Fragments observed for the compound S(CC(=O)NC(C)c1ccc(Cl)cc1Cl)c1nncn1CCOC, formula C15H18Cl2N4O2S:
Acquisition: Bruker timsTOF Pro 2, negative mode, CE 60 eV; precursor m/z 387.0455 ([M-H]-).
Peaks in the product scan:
m_z:67.0302 intensity:33 label:C3H3N2-
m_z:94.0416 intensity:57 label:C4H4N3-
m_z:98.9897 intensity:46 label:C4H3OS-
m_z:99.0028 intensity:70 label:C3H3N2S-
m_z:99.9978 intensity:65 label:C2H2N3S-
m_z:126.0136 intensity:100 label:C4H4N3S-
m_z:126.0666 intensity:47 label:C5H8N3O-
m_z:158.0402 intensity:14 label:C5H8N3OS-
Ion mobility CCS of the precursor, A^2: 183.6
